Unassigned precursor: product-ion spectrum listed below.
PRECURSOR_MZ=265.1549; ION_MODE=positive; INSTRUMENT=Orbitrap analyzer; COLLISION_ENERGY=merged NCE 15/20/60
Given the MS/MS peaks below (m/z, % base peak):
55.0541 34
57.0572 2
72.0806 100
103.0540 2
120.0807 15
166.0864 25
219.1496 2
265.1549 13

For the [M+H]+ case the neutral comes to 265.1549 - 1.0073 = 264.1476 Da.
Note: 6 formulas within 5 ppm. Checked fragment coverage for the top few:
C14H20N2O3 +0.9 ppm, 100%
C7H20N8OS -1.7 ppm, 89%
C9H21ClN6O +4.1 ppm, 89%
C8H21N6O2P +4.8 ppm, 89%
Note: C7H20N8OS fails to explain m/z 120.0807, but C14H20N2O3 accounts for it as C8H10N+.
We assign C14H20N2O3, which fits the MS/MS peaks best (+0.9 ppm; RDBE = 6).
Given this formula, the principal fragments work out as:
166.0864 C9H12NO2+, loss of C5H9NO
120.0807 C8H10N+, loss of C6H11NO3; phenylalanine immonium
72.0806 C4H10N+, loss of C10H11NO3; valine immonium
55.0541 C4H7+, loss of C10H14N2O3
Structural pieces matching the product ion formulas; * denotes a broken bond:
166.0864 *NC(Cc1ccccc1)C(=O)O
120.0807 *NC(*)Cc1ccccc1
72.0806 *C(N)C(C)C
55.0541 *C(*)C(C)C
Class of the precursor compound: Amino acids, peptides, and analogues
The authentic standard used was H-val-phe-oh, C14H20N2O3, SMILES c1ccc(CC(NC(=O)C(N)C(C)C)C(=O)O)cc1.
